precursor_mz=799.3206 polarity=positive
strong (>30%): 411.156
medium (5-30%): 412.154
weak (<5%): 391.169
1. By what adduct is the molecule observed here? [2M+Na]+
2. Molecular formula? C20H25ClN4O2
3. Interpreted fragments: 411.156 C20H25ClN4NaO2+
4. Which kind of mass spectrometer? Bruker timsTOF Pro 2
5. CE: 20 eV
6. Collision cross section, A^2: 269.0
